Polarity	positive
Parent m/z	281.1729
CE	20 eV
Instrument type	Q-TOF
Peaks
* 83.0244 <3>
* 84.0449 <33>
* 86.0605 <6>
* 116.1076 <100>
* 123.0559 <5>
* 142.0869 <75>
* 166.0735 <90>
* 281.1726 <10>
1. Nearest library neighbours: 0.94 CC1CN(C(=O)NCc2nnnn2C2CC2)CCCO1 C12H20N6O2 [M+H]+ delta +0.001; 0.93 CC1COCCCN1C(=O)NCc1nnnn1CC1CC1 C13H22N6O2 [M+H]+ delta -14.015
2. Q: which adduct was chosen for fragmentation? [M+H]+
3. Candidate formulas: C9H21FN6O3 (-1.0 ppm), C12H20N6O2 (+3.0 ppm), C11H25ClN4O2 (-3.5 ppm), C17H22F2O (+6.3 ppm); 14 CHNOPSFCl formulas within 10 ppm
4. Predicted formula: C12H20N6O2
5. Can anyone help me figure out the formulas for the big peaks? 166.0735 C6H8N5O+; 142.0869 C7H12NO2+; 123.0559 C6H7N2O+; 116.1076 C6H14NO+; 86.0605 C4H8NO+; 84.0449 C4H6NO+; 83.0244 C3H3N2O+
6. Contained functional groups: urea
7. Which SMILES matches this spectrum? CC1COCCCN1C(=O)NCc1nnnn1C1CC1
